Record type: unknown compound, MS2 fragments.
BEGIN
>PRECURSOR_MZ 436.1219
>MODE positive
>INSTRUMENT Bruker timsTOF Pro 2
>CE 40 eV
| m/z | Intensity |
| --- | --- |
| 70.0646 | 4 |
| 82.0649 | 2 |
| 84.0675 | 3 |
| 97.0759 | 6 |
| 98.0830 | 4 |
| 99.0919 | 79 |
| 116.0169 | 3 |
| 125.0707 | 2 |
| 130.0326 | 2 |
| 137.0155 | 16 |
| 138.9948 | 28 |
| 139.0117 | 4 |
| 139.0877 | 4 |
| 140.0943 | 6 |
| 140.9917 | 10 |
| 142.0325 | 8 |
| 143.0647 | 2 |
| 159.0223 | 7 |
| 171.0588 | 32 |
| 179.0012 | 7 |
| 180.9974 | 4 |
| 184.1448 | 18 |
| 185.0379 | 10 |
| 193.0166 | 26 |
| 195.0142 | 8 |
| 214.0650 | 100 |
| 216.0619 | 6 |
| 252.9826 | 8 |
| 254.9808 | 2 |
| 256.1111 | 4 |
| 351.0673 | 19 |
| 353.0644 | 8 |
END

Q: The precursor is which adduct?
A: [M+H]+
Q: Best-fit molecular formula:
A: C19H22ClN5O3S
Q: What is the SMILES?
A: O=C(CN1CCN(C(=O)CSc2nnc(-c3ccccc3Cl)o2)CC1)NC1CC1
